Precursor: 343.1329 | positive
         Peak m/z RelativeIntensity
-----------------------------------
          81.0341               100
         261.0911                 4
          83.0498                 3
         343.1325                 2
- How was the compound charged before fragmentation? [M+H]+
- Formula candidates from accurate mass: C15H28ClFOS2 (+0.6 ppm), C15H22N2O5S (+2.0 ppm), C16H23FN2OS2 (+6.0 ppm), C11H13F3N10 (-6.0 ppm), C19H22N2S2 (+9.3 ppm); 74 CHNOPSFCl formulas within 10 ppm
- What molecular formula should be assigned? C15H22N2O5S
- What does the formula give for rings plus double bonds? 6
- Assigned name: N-[(furan-2-yl)methyl]-1-[4-(2-methylcyclopropanecarbonyl)morpholin-2-yl]methanesulfonamide
- Give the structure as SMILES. CC1CC1C(=O)N1CCOC(CS(=O)(=O)NCc2ccco2)C1
- Instrument: Bruker timsTOF Pro 2
- Which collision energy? 20 eV
- CCS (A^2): 174.9
